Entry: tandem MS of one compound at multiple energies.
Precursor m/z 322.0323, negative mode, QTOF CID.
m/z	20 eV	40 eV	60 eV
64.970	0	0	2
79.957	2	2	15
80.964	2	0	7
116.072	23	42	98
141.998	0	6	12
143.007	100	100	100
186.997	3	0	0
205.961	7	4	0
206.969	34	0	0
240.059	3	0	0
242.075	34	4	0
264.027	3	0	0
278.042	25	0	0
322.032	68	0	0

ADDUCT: [M-H]-
FRAGMENTS: 278.042 C11H14ClFNO2S-; 206.969 C7H5ClFO2S-; 143.007 C7H5ClF-; 116.072 C5H10NO2-; 79.957 O3S-
FORMULA: C12H15ClFNO4S
SMILES: CCCN(CC(=O)O)S(=O)(=O)Cc1cc(F)ccc1Cl
